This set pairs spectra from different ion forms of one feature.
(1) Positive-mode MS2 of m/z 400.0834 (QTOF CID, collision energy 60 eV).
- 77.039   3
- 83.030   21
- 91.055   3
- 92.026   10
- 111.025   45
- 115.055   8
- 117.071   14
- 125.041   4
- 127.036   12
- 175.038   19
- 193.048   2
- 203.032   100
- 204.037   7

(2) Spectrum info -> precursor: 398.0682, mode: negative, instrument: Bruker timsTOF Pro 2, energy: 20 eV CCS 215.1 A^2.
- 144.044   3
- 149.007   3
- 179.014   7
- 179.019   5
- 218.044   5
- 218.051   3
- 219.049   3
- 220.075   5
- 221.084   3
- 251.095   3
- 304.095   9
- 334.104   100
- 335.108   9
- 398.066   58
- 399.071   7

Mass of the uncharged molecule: 399.0761 from 400.0834 as [M+H]+, 399.0755 from 398.0682 as [M-H]-.
Identify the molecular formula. C18H16F3NO4S
Which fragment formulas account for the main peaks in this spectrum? from the [M+H]+ precursor, 175.038 C8H6F3O+, 83.030 C2H5F2O+
Structural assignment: O=C(NC1CS(=O)(=O)Cc2ccccc21)c1ccc(OCC(F)(F)F)cc1
